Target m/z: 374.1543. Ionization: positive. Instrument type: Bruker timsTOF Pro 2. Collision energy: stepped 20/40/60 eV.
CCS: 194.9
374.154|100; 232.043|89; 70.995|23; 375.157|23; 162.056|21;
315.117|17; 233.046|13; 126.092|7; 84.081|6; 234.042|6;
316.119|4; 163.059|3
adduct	[M+H]+
candidate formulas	C12H29ClN5O2PS (+0.6 ppm), C19H23N3O3S (+2.7 ppm), C12H28N3O6PS (+9.1 ppm); 84 CHNOPSFCl formulas within 10 ppm
formula	C19H23N3O3S
fragments	315.117 C17H19N2O2S+; 232.043 C12H10NO2S+; 126.092 C7H12NO+; 84.081 C5H10N+
groups	ester; amide; methoxy; tertiary amine; benzene ring; piperidine; thiazole
smiles	COC(=O)c1ccc(-c2nc(CN3CCCC(NC(C)=O)C3)cs2)cc1
